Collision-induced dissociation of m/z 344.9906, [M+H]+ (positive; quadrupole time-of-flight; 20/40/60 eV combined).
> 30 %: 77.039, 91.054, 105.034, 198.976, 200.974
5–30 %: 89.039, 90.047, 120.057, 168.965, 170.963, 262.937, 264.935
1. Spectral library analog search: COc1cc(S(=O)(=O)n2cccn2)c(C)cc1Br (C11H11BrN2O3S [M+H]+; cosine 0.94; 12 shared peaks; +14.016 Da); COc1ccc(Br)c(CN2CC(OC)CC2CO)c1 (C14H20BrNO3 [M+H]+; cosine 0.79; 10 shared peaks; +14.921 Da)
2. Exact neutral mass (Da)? 343.9830
3. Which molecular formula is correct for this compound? C12H13BrN2O3S
4. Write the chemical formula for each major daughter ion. 262.937 C8H8BrO3S+, 198.976 C8H8BrO+, 168.965 C7H6Br+, 120.057 C8H8O+, 91.054 C7H7+, 90.047 C7H6+, 89.039 C7H5+, 77.039 C6H5+
5. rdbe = 7
6. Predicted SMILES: COc1cc(S(=O)(=O)n2ccc(C)n2)c(C)cc1Br
